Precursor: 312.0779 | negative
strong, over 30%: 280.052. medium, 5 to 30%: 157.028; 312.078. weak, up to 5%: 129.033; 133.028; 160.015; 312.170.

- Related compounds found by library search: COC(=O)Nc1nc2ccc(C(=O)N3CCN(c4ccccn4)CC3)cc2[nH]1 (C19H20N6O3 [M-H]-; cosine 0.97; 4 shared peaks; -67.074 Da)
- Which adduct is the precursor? [M-H]-
- Molecular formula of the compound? C16H12FN3O3
- Class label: Benzophenones
- Compound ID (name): Flubendazole
- Structural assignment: COC(=O)Nc1nc2ccc(C(=O)c3ccc(F)cc3)cc2[nH]1
- Which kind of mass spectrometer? Orbitrap ID-X
- CE: stepped or merged NCE 20/30/60
